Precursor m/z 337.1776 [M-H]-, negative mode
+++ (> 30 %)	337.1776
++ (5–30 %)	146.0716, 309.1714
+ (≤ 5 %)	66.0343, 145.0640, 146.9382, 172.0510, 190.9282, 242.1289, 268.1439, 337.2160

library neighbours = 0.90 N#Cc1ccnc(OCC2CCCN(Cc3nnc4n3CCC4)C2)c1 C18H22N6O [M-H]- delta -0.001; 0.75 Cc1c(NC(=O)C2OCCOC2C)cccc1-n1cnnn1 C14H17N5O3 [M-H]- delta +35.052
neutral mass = 338.1855
candidate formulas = C23H24F2 (+0.8 ppm), C18H22N6O (-1.9 ppm), C13H22F4N6 (+2.0 ppm); 18 CHNOPSFCl formulas within 5 ppm
formula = C18H22N6O
groups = amide; benzene ring
smiles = Cc1nnnn1-c1cccc(NC(=O)C(CC(C)C)n2cccc2)c1
instrument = Orbitrap ID-X
collision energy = 20% (normalized)
